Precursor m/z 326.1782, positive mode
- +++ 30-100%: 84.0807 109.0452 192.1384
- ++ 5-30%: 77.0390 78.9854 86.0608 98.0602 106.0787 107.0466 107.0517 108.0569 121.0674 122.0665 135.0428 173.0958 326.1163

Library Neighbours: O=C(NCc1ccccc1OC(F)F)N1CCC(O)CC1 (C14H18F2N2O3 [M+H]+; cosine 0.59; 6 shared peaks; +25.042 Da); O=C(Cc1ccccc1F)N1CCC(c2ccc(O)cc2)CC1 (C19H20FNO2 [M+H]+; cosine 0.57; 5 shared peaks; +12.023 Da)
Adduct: [M+H]+
Candidate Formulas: C17H27NO3S (-0.7 ppm), C13H29ClN3O2P (+7.2 ppm), C15H24FN5S (-8.4 ppm), C13H27NO8 (-8.4 ppm); 27 CHNOPSFCl formulas within 10 ppm
Formula: C17H27NO3S
Fragments: 192.1384 C12H18NO+, 108.0569 C7H8O+, 107.0466 C7H7O+, 106.0787 C8H10+, 98.0602 C5H8NO+, 84.0807 C5H10N+, 78.9854 CH3O2S+, 77.0390 C6H5+
Groups: amide, sulfone, benzene ring
Smiles: Cc1ccc(C(C)C(=O)N(CCS(C)(=O)=O)C(C)(C)C)cc1
Instrument: Bruker timsTOF Pro 2
Collision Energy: stepped 20/40/60 eV
Ccs: 184.4
